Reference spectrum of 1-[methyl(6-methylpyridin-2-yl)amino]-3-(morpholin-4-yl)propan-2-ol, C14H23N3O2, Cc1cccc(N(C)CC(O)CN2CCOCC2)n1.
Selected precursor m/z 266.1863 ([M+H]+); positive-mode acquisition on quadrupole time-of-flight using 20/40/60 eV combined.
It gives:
92.050:28[C6H6N+] 94.066:7[C6H8N+] 100.076:48[C5H10NO+] 135.092:81[C8H11N2+] 144.103:24[C7H14NO2+] 147.092:11[C9H11N2+] 149.108:11[C9H13N2+] 157.134:7[C8H17N2O+] 161.108:8[C10H13N2+] 179.119:100[C10H15N2O+] 248.176:16[C14H22N3O+] 266.187:64[C14H24N3O2+]
Ion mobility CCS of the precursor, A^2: 163.2
